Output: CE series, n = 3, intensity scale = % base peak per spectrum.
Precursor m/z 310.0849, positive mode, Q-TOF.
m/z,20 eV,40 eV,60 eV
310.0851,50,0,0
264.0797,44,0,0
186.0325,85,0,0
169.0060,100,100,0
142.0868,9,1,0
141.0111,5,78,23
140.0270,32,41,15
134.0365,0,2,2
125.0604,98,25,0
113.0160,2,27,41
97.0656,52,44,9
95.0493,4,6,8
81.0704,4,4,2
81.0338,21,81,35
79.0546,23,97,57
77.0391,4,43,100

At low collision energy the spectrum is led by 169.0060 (C8H6ClO2+); at high energy, 77.0391 (C6H5+) takes over.
What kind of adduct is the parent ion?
[M+H]+
Molecular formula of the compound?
C15H16ClNO4
Molecular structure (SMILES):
O=C(O)C(NC(=O)C1CC2CCC1O2)c1ccc(Cl)cc1
Proposed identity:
2-(4-chlorophenyl)-2-({7-oxabicyclo[2.2.1]heptan-2-yl}formamido)acetic acid
